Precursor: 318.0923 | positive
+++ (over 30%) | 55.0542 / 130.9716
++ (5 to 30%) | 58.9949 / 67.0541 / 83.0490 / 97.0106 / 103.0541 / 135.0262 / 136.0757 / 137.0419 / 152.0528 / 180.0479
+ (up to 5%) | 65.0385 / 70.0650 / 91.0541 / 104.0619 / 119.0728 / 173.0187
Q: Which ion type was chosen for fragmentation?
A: [M+H]+
Q: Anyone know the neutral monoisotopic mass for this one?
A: 317.0852
Q: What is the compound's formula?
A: C14H20ClNO3S
Q: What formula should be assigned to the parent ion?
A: C14H21ClNO3S+
Q: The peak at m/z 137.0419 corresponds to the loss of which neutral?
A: C6H12ClNO3
Q: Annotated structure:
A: O=C(NCCCCc1ccc(Cl)s1)C(O)C1(O)CCC1
Q: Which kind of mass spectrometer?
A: Orbitrap ID-X
Q: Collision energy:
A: 60% (normalized)
